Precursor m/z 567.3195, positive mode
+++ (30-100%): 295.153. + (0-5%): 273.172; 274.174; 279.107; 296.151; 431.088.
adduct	[2M+Na]+
formula	C15H20N4O
smiles	Cc1nn(C)c(C)c1NC(=O)CN(C)c1ccccc1
instrument	Bruker timsTOF Pro 2
collision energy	stepped 20/40/60 eV
ccs	234.6
